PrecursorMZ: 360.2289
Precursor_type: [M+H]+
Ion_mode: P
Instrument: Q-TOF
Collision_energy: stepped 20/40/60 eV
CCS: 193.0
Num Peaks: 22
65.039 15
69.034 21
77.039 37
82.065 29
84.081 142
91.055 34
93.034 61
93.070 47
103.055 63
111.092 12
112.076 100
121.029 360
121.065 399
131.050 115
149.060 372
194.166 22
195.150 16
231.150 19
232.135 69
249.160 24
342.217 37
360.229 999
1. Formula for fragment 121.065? C8H9O+
2. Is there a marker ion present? 77.039 = phenyl
3. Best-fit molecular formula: C20H29N3O3
4. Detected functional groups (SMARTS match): amide; tertiary amine; benzene ring; pyrrolidine
5. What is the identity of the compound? N-(1-{[(2-ethoxyphenyl)formamido]methyl}cyclobutyl)-1-methylpyrrolidine-3-carboxamide
6. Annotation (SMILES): CCOc1ccccc1C(=O)NCC1(NC(=O)C2CCN(C)C2)CCC1
